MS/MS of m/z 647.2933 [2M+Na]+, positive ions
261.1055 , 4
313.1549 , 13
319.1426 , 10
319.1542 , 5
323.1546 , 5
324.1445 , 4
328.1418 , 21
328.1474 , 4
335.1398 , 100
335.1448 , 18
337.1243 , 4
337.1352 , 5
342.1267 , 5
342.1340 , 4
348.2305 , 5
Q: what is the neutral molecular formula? C15H24N2O3S
Precursor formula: C30H48N4NaO6S2+
What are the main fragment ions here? 335.1398 C15H24N2NaO3S+
Total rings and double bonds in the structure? 5
Canonical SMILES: CCCCS(=O)(=O)N(C)CC(=O)Nc1c(C)cccc1C
Instrument: Bruker timsTOF Pro 2
Which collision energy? 20 eV
CCS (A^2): 252.3
